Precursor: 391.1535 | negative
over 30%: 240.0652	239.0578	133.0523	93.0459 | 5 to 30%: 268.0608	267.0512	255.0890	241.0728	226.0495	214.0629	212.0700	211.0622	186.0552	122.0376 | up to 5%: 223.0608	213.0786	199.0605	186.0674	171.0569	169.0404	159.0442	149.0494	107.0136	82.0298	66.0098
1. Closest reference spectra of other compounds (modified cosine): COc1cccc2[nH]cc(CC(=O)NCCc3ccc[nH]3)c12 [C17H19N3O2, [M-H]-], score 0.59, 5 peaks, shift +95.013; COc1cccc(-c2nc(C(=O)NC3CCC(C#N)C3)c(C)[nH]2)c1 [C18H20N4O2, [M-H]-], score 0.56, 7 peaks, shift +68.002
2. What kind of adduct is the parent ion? [M-H]-
3. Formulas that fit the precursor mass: C20H20N6O3 (+2.8 ppm), C12H25ClN10OS (-3.6 ppm), C13H28F3N4O2PS (-3.8 ppm), C10H26F2N8O2S2 (+5.0 ppm); 128 CHNOPSFCl formulas within 10 ppm
4. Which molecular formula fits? C20H20N6O3
5. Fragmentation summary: 255.0890 C13H11N4O2-; 133.0523 C6H5N4-; 93.0459 C5H5N2-
6. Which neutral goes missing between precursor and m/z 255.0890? C7H8N2O
7. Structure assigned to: 7-(3,4-dimethoxyphenyl)-5-methyl-N-(pyridin-2-yl)-4H,7H-[1,2,4]triazolo[1,5-a]pyrimidine-6-carboxamide
8. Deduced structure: COc1ccc(C2C(C(=O)Nc3ccccn3)=C(C)Nc3ncnn32)cc1OC
9. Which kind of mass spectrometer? Bruker timsTOF Pro 2
10. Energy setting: 60 eV
11. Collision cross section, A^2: 195.8
